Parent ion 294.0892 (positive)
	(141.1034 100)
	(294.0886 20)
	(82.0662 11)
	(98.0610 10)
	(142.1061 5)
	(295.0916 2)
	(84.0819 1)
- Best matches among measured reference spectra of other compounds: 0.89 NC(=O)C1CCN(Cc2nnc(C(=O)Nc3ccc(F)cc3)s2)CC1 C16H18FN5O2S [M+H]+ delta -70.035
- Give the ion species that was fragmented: [M+H]+
- Identify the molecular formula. C11H14F3N3OS
- Which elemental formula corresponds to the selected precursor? C11H15F3N3OS+
- Note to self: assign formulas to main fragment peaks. 141.1034 C7H13N2O+; 98.0610 C5H8NO+; 82.0662 C5H8N+
- Substructures: amide; tertiary amine; pyrrolidine; thiazole; trifluoromethyl
- Library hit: N-methyl-1-{[5-(trifluoromethyl)-1,3-thiazol-2-yl]methyl}pyrrolidine-3-carboxamide
- Give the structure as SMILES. N1(Cc2ncc(C(F)(F)F)s2)CCC(C(=O)NC)C1
- Which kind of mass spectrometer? Bruker timsTOF Pro 2
- Which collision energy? 20/40/60 eV combined
- Collision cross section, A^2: 162.3
